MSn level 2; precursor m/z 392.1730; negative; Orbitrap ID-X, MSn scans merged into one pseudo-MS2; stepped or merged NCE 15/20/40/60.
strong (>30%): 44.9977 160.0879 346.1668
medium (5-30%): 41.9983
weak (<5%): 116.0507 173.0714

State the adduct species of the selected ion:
[M+HCOO]-
Elemental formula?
C20H21N5O
Any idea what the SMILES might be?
Cc1cc2ncc(CCCNC(=O)Cn3ccc4ccccc43)cn2n1
